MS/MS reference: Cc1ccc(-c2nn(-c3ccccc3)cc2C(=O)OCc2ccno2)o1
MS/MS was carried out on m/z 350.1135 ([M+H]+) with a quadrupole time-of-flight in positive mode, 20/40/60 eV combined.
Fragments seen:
      m/z intensità assegnazione
   77.039        72     C6H5+
  104.050        84
  120.045        60
  148.040        35
  168.079        26
  169.078        28
  171.057        32 C10H7N2O+
  181.077        59  C12H9N2+
  195.090       122
  197.072        47
  209.071        26 C13H9N2O+
  223.087       104 C14H11N2O+
  226.075        60 C13H10N2O2+
  251.082       588 C15H11N2O2+
  268.085       203
  350.114      1000 C19H16N3O4+
Ion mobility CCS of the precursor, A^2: 186.7
